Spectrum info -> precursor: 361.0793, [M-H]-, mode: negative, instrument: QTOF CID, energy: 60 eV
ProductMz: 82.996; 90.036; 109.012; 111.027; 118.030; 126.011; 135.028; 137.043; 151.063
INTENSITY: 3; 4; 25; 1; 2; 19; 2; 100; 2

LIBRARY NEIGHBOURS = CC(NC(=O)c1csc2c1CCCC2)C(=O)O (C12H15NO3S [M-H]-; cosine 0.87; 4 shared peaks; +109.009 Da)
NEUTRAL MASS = 362.0856
FORMULA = C18H19ClN2O2S
PRECURSOR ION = C18H18ClN2O2S-
SMILES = CN(CC(=O)Nc1ccccc1Cl)C(=O)c1cc2c(s1)CCCC2
